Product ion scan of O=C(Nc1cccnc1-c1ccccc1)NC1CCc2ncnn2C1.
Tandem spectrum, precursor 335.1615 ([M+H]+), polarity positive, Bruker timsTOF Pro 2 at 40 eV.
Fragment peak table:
122.072 (0.15) C6H8N3+
139.097 (0.04) C6H11N4+
144.082 (0.03)
154.066 (0.03) C11H8N+
165.078 (0.21) C7H9N4O+
171.092 (0.52) C11H11N2+
179.061 (0.25) C12H7N2+
197.072 (1.00) C12H9N2O+
335.161 (0.02) C18H19N6O+
